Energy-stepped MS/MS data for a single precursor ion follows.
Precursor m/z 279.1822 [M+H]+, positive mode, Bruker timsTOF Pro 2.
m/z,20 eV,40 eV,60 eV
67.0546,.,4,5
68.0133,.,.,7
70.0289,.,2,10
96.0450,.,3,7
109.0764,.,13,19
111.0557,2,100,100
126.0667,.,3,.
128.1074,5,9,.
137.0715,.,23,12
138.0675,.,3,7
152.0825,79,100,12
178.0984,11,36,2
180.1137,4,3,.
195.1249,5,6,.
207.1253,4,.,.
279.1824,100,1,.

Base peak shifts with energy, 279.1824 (C14H23N4O2+) first, then 111.0557 (C5H7N2O+) at the top of the ramp.
Fragments: 178.0984 C9H12N3O+; 152.0825 C7H10N3O+; 137.0715 C7H9N2O+; 111.0557 C5H7N2O+; 109.0764 C6H9N2+
Formula: C14H22N4O2
Smiles: COc1cc(N2CCN(C3CCOCC3)CC2)ncn1
